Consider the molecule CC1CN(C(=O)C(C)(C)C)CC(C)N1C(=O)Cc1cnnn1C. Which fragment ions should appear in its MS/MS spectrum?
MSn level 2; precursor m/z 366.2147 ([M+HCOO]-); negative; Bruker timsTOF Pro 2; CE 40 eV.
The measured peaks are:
79.0068(0.047)
96.0568(0.053)
100.0770(0.029)
122.0353(0.832)
140.1072(0.023)
197.1661(1.000)
CCS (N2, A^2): 188.0
